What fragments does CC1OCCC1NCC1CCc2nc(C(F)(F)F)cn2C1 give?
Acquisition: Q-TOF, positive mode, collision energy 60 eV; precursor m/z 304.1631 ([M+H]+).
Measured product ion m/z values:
strong (>30%): 70.0653 96.0815 114.0922
medium (5-30%): 80.0494 83.0498 86.0972 149.0335 183.0725
CCS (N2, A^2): 168.4
